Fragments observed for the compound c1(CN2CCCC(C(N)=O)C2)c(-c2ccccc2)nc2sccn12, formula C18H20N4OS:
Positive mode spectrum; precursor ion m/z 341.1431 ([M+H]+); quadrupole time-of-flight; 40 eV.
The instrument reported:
84.0813: 84
98.0610: 85
112.0763: 77
141.1033: 402
186.0378: 150
201.0490: 390
213.0489: 1000
Ion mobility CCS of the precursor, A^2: 178.7
